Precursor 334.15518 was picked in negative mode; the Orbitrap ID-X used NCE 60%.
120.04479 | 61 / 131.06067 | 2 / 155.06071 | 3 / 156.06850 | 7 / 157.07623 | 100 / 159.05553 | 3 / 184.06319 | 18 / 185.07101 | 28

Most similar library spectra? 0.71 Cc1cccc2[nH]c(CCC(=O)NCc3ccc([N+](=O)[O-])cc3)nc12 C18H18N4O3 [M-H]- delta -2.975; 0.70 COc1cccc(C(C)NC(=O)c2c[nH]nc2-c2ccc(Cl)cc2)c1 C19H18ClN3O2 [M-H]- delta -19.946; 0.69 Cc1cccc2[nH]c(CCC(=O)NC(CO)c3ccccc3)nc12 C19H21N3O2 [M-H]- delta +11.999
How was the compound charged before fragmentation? [M-H]-
Which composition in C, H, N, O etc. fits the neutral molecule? C20H21N3O2
Fragment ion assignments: 185.07101 C11H9N2O-; 184.06319 C11H8N2O-; 157.07623 C10H9N2-; 156.06850 C10H8N2-; 120.04479 C7H6NO-
Tentative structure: CCOc1ccc(N2CC(c3nc4ccc(C)cc4[nH]3)CC2=O)cc1
